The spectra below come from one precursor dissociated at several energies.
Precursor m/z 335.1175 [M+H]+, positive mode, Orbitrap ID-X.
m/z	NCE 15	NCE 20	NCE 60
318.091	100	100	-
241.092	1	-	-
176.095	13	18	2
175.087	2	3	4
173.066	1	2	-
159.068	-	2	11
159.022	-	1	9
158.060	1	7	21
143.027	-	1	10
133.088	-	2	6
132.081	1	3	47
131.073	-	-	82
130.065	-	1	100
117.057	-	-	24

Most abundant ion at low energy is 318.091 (C15H16N3O3S+); at high energy it is 130.065 (C9H8N+).
- Anyone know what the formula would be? C15H18N4O3S
- 2D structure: O=C(N)c1cccc2c1CCCN2S(=O)(=O)c1cnn(CC)c1
